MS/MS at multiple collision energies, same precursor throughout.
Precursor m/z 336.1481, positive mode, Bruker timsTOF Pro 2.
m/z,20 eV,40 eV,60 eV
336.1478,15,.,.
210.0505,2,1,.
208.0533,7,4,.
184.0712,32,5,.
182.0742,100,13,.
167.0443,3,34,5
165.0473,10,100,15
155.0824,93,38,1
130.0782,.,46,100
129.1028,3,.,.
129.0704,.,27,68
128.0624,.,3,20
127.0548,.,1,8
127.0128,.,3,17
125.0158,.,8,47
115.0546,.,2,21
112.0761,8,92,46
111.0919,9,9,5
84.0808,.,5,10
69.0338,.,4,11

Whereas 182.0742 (C10H13ClN+) is the most intense fragment under gentle conditions, 130.0782 (C10H10+) prevails under harsh ones.
Q: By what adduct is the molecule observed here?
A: [M+H]+
Q: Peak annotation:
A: 182.0742 C10H13ClN+, 165.0473 C10H10Cl+, 155.0824 C7H11N2O2+, 130.0782 C10H10+, 129.0704 C10H9+, 128.0624 C10H8+, 125.0158 C7H6Cl+, 115.0546 C9H7+
Q: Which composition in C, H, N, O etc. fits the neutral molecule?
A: C17H22ClN3O2
Q: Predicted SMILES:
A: O=C1CCCN1CCNC(=O)N1CCCC1c1cccc(Cl)c1
Q: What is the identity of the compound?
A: 2-(3-chlorophenyl)-N-[2-(2-oxopyrrolidin-1-yl)ethyl]pyrrolidine-1-carboxamide
